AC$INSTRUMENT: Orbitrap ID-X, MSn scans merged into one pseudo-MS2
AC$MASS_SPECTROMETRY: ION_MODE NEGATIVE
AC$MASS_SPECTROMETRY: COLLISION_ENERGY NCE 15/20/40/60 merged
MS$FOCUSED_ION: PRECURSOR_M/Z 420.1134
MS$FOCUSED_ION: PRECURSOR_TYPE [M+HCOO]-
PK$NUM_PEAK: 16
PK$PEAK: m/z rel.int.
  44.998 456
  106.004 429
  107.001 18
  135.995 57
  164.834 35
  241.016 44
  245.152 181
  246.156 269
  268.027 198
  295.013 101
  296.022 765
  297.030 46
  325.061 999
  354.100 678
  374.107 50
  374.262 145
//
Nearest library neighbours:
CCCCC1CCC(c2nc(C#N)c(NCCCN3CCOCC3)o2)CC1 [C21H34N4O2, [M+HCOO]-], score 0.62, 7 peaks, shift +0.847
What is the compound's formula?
C19H19ClFN3O2
NEUTRAL_LOSSES:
CH2O2 (formic acid from the adduct) to 374.107
Does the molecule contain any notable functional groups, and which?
benzene ring; pyrimidine; aryl fluoride; aryl chloride
Which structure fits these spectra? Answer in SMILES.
CCOc1cc2ncnc(NCc3c(F)cccc3Cl)c2cc1OCC
